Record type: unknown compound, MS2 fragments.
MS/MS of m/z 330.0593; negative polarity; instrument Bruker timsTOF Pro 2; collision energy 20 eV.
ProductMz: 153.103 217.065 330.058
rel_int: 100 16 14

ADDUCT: [M-H]-
FORMULA: C12H17N3O4S2
GROUPS: amide, sulfonamide, pyrrolidine, thiazole
NAME: N-cyclopropyl-1-[(4-methyl-2-oxo-2,3-dihydro-1,3-thiazol-5-yl)sulfonyl]pyrrolidine-2-carboxamide
SMILES: Cc1[nH]c(=O)sc1S(=O)(=O)N1CCCC1C(=O)NC1CC1
